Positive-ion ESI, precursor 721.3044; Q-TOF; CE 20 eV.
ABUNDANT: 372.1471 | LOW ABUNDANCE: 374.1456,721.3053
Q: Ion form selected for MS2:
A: [2M+Na]+
Q: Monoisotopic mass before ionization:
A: 349.1572
Q: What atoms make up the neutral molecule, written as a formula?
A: C16H23N5O2S
